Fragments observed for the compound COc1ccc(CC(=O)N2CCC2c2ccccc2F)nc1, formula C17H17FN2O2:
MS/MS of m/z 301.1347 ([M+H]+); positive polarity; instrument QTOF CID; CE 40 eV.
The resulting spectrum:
m/z 80.050,2 (C5H6N+); 91.042,4 (C6H5N+); 109.045,9 (C7H6F+); 123.068,100 (C7H9NO+); 150.055,25 (C8H8NO2+); 179.082,16 (C9H11N2O2+).
CCS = 169.9
